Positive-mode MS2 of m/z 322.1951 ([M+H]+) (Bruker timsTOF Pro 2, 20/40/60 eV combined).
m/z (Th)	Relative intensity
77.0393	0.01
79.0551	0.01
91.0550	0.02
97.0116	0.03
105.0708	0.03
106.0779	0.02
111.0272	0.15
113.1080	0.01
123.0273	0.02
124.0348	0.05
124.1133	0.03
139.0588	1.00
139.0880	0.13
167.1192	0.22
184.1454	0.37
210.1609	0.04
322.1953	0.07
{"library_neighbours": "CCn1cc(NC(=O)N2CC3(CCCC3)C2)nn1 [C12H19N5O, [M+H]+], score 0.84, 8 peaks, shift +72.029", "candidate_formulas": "C17H27N3OS (+1.1 ppm), C16H29ClFNO2 (+2.3 ppm), C14H28FN3O2S (-2.5 ppm), C22H24FN (-4.5 ppm), C10H24FN9S (+5.9 ppm); 18 CHNOPSFCl formulas within 10 ppm", "formula": "C17H27N3OS", "smiles": "Cc1cc(C(C)NC(=O)N2CCC(N3CCCC3)C2)c(C)s1"}
